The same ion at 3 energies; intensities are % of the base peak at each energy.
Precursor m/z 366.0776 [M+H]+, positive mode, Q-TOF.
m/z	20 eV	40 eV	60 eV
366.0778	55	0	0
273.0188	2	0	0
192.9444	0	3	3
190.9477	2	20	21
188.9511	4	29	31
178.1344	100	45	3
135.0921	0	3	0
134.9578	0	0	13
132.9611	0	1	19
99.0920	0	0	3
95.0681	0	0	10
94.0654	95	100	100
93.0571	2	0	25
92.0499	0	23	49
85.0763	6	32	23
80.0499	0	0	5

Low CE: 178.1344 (C10H16N3+) most intense. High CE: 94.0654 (C6H8N+) most intense.
FORMULA	C17H17Cl2N3O2
SMILES	C(c1cccnc1)N1CCN(C(=O)c2c(O)cc(Cl)cc2Cl)CC1
